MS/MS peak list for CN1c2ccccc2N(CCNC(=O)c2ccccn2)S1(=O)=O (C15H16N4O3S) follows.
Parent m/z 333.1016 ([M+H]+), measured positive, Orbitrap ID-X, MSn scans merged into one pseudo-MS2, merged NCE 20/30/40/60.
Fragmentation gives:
strong (>30%): 65.0385 77.0384 106.0650 131.0603 132.0681 147.0914 149.0707
medium (5-30%): 45.0335 51.0229 78.0337 79.0541 92.0493 95.0490 96.0442 104.0494 105.0446 133.0758 146.0837 333.1016
weak (<5%): 124.0391
